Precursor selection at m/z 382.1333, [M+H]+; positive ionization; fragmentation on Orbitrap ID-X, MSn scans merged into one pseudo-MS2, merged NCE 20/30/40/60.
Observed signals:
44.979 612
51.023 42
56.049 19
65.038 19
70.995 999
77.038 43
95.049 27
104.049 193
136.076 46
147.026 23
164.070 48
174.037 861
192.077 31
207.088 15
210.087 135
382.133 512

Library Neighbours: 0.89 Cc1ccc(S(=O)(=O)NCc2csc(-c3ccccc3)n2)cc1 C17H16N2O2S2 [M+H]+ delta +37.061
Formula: C19H19N5O2S
Fragments: 192.077 C9H10N3O2+; 174.037 C10H8NS+; 77.038 C6H5+; 51.023 C4H3+
Rdbe: 13
Smiles: O=C(NCc1csc(-c2ccccc2)n1)c1ccc(N2CCOCC2)nn1
